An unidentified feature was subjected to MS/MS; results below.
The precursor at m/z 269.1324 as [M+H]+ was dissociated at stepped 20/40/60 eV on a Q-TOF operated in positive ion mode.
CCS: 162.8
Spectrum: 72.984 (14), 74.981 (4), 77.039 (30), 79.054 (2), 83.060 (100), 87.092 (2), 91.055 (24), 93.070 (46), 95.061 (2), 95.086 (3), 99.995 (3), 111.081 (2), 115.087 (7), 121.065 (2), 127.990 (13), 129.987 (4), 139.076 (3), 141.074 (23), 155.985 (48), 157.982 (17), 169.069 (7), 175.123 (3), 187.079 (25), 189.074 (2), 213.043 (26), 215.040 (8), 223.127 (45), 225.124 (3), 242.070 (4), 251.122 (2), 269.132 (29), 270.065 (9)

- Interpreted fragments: 223.127 C12H19N2S+; 93.070 C7H9+; 83.060 C4H7N2+
- Identify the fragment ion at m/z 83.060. C4H7N2+
- Which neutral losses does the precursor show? CH2O2 (formic acid (or H2O + CO)) to 223.127
- Which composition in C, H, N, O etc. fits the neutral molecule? C13H20N2O2S
- Compound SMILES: CSCC1CCC(C(=O)O)(n2cc(C)cn2)CC1
